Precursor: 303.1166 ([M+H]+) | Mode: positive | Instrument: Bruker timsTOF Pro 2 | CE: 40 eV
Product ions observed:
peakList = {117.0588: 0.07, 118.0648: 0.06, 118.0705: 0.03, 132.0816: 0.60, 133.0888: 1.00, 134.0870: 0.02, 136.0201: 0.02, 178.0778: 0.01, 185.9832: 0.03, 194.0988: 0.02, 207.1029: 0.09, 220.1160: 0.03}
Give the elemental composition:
C16H18N2O2S
What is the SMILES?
Cc1ccc2c(c1)N(Cc1ccccc1S(N)(=O)=O)CC2
